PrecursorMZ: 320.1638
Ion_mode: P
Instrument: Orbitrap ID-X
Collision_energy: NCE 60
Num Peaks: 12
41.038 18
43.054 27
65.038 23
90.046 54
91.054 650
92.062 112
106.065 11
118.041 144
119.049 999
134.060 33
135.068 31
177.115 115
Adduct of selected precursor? [M+H]+
Monoisotopic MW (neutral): 319.1572
Determine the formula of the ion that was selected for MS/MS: C21H22NO2+
Peak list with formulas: 177.115 C11H15NO+; 119.049 C8H7O+; 118.041 C8H6O+; 92.062 C7H8+; 91.054 C7H7+
Composition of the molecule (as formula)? C21H21NO2
Degree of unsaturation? 12
Key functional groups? amide; benzene ring
Can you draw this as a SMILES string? CCCNC(=O)c1cccc(COc2ccc3ccccc3c2)c1
